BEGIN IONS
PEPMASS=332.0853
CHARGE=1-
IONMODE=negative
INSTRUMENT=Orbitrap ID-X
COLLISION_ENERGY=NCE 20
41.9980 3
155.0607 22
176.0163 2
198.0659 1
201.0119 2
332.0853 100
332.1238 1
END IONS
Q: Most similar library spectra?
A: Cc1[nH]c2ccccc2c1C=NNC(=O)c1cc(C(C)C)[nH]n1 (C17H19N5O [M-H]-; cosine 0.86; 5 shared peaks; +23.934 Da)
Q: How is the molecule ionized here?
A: [M-H]-
Q: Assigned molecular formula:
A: C19H15N3OS
Q: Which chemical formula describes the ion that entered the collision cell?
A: C19H14N3OS-
Q: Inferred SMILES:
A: Cc1[nH]c2ccccc2c1C=NNC(=O)c1csc2ccccc12
